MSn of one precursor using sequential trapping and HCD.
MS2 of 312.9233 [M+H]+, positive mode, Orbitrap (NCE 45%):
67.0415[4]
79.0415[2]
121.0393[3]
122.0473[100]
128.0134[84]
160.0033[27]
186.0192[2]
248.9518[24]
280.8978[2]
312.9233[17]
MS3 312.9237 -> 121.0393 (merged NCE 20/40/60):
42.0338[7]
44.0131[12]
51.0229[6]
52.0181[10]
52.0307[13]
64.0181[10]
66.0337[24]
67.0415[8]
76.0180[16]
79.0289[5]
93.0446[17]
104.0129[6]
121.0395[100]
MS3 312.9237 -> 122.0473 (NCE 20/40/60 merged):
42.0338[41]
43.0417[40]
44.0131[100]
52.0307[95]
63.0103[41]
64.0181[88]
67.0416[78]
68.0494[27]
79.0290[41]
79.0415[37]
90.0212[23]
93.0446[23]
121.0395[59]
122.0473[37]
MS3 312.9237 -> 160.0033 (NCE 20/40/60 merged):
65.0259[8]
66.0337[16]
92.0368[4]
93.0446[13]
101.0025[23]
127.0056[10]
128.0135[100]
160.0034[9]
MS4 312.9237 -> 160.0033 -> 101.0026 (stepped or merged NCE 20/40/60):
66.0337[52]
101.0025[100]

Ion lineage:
C7H7ClIN2O2+ -(CH2ClIO)-> C6H5N2O+
C7H7ClIN2O2+ -(CHClIO)-> C6H6N2O+
- Candidate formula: C7H6ClIN2O2
- Enter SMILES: c1(N)cc(C(=O)OC)c(I)c(Cl)n1
